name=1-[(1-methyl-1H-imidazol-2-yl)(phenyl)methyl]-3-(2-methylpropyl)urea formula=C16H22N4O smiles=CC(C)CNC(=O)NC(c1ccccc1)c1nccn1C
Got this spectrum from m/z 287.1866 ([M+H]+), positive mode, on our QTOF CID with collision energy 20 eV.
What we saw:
> 30 %:
171.0924 [C11H11N2+]
5–30 %:
188.1187 [C11H14N3+], 214.0978 [C12H12N3O+]
Ion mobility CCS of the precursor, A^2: 170.3
